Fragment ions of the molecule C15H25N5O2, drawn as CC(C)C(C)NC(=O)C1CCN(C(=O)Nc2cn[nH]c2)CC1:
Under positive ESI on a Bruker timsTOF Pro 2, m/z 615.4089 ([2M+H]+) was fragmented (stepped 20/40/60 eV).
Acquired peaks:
Peak m/z = 308.209,225.160,182.154,112.076,84.080
Height = 1.000,0.402,0.067,0.638,0.023
ann = C15H26N5O2+,C12H21N2O2+,C11H20NO+,C6H10NO+,C5H10N+
Collision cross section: 257.9
